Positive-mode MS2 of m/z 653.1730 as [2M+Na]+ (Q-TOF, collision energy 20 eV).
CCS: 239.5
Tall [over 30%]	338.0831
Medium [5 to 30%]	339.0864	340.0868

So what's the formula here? C17H17NO3S. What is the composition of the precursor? C34H34N2NaO6S2+.
